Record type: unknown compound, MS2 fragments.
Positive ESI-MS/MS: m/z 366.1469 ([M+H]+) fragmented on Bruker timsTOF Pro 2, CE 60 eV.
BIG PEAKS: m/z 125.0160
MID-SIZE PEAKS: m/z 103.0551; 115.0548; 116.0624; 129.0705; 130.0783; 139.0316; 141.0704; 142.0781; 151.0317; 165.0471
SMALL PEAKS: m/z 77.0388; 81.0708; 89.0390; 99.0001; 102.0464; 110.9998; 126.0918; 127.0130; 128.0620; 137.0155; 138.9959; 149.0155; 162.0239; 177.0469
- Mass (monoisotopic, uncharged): 365.1394
- Report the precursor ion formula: C19H25ClNO4+
- What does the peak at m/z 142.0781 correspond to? C11H10+
- For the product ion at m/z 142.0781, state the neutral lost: C8H15ClNO4
- Can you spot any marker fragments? 125.0160 = chlorobenzyl
- Elemental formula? C19H24ClNO4
- How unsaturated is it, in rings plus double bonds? 8
- Functional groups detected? carboxylic acid; amide; benzene ring; aryl chloride
- Inferred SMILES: Clc1ccccc1C1(C(=O)NC2CCC(C(=O)O)CC2)CCOCC1
